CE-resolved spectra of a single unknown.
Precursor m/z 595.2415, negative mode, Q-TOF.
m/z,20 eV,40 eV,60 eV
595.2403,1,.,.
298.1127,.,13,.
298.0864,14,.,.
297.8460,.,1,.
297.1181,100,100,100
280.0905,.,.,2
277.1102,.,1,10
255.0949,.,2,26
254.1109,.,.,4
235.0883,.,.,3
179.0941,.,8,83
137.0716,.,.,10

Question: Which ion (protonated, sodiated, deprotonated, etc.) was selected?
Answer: [2M-H]-
Question: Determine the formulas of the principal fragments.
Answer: 277.1102 C13H14FN4O2-, 179.0941 C8H11N4O-, 137.0716 C7H9N2O-
Question: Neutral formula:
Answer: C13H16F2N4O2
Question: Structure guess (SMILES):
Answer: Nc1nc(O)cc(C2CCN(C(=O)C3CC(F)(F)C3)C2)n1
Question: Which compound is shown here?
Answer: 2-amino-6-[1-(3,3-difluorocyclobutanecarbonyl)pyrrolidin-3-yl]pyrimidin-4-ol
